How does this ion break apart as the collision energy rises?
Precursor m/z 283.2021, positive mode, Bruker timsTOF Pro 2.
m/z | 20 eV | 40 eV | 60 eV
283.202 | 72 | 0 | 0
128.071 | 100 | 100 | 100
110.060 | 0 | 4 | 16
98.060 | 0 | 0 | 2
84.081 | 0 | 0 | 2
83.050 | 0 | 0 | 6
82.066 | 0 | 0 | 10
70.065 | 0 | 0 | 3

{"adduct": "[M+H]+", "fragments": "128.071 C6H10NO2+; 110.060 C6H8NO+; 82.066 C5H8N+", "formula": "C15H26N2O3", "smiles": "C(=O)(O)C1CCN(CC(=O)N(C)C2CCC(C)CC2)C1", "name": "1-{[methyl(4-methylcyclohexyl)carbamoyl]methyl}pyrrolidine-3-carboxylic acid"}
